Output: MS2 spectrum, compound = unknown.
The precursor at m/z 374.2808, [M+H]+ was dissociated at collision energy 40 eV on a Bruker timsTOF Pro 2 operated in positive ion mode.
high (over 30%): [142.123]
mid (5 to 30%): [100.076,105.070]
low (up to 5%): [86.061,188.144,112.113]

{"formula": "C22H35N3O2", "smiles": "CCCCN1CCOCC1C(=O)NC1CCN(Cc2cccc(C)c2)CC1", "name": "4-butyl-N-{1-[(3-methylphenyl)methyl]piperidin-4-yl}morpholine-3-carboxamide"}
